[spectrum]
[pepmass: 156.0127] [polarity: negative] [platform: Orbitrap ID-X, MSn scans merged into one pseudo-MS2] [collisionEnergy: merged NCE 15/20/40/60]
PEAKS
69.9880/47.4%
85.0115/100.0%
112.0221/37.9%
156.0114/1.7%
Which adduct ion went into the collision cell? [M-H]-. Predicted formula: C6H7NO2S. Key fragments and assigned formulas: 112.0221 C5H6NS-. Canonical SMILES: CCc1ncsc1C(=O)O.
